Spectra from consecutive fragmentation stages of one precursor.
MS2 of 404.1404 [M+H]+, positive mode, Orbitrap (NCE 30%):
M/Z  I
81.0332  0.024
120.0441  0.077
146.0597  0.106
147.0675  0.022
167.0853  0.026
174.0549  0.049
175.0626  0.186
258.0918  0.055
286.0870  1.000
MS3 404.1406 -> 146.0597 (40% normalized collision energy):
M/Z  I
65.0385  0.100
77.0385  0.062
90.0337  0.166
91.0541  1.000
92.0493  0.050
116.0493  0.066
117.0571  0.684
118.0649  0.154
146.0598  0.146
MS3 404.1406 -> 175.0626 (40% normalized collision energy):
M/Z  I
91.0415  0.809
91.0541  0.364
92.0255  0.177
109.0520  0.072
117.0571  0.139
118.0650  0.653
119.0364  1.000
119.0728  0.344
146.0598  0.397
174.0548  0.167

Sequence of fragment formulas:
C23H19FN3O3+ -(C14H11FN2O2)-> C9H8NO+
- Formula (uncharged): C23H18FN3O3
- What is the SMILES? CC(Oc1ccccc1F)C(=O)Nc1ccc(-c2nc(-c3ccccc3)no2)cc1
